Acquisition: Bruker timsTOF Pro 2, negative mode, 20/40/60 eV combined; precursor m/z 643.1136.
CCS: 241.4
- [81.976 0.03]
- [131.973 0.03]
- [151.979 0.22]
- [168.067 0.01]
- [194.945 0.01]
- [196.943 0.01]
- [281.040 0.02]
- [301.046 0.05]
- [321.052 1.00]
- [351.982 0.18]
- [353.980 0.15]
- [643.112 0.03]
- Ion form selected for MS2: [2M-H]-
- Calculate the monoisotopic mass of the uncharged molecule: 322.0599
- Neutral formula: C12H13F3N2O3S
- Determine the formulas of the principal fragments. 151.979 C4HF3NS-; 131.973 C4F2NS-
- Enter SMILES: FC(F)(F)c1csc(C(CC)NC(=O)C2CC2C(=O)O)n1
